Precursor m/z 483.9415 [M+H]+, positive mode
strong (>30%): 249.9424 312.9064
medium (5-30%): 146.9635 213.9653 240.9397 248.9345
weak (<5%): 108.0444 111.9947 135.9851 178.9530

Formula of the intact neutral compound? C18H11Cl2N3O3S3. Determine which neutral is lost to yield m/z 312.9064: C7H9NO2S. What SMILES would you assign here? CS(=O)(=O)c1ccc(NC(=O)c2cc(C#N)c(Sc3c(Cl)cncc3Cl)s2)cc1. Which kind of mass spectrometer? Orbitrap ID-X. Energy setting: 60% (normalized).
